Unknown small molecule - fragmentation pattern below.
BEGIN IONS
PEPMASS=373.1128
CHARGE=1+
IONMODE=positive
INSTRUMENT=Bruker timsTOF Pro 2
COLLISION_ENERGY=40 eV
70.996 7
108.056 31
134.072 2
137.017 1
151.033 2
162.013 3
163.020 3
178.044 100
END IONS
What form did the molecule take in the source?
[M+H]+
What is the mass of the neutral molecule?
372.1045
Elemental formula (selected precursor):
C21H17N4OS+
Identify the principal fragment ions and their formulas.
178.044 C8H8N3S+
Fragment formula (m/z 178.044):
C8H8N3S+
Which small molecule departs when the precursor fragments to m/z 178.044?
C13H9NO
Elemental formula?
C21H16N4OS
double_bond_equivalents:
16
Which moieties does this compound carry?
nitrile, benzene ring, pyrazole, thiazole
Q: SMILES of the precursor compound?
Cn1cc(-c2nc(COc3ccc(-c4ccc(C#N)cc4)cc3)cs2)cn1
